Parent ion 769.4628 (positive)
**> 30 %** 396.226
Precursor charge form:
[2M+Na]+
Deduce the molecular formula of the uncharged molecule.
C21H31N3O3
Main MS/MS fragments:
396.226 C21H31N3NaO3+
Instrument:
Bruker timsTOF Pro 2
Collision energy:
stepped 20/40/60 eV
Collision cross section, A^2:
279.5
